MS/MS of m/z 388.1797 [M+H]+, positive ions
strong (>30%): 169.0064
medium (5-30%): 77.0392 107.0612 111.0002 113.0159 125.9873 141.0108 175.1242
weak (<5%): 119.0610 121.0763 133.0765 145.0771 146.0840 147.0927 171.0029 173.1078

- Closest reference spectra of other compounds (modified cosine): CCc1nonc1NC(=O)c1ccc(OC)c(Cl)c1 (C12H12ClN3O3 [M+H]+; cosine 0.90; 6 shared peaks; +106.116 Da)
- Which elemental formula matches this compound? C21H26ClN3O2
- Formula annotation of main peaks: 169.0064 C8H6ClO2+, 141.0108 C7H6ClO+, 111.0002 C6H4Cl+, 107.0612 C6H7N2+, 77.0392 C6H5+
- Top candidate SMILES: CCN(CC1CCN(c2ccccn2)CC1)C(=O)c1ccc(OC)c(Cl)c1
- Instrument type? Bruker timsTOF Pro 2
- Collision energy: 60 eV
- CCS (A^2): 196.4
